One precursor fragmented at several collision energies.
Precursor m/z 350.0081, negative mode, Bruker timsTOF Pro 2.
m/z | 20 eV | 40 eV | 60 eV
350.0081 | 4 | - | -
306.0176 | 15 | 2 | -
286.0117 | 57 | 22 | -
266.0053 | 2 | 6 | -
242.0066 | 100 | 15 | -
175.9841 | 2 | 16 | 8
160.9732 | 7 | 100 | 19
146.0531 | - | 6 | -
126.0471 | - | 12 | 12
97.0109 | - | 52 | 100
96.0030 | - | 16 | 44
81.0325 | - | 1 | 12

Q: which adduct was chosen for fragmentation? [M-H]-. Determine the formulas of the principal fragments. 306.0176 C10H10F2N3O2S2-, 286.0117 C10H9FN3O2S2-, 242.0066 C8H8N3O2S2-, 175.9841 C5H6NO2S2-, 160.9732 C5H5O2S2-, 126.0471 C5H5FN3-. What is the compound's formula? C11H11F2N3O4S2. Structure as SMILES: Cc1sc(C(=O)O)cc1S(=O)(=O)Nc1ccn(CC(F)F)n1.
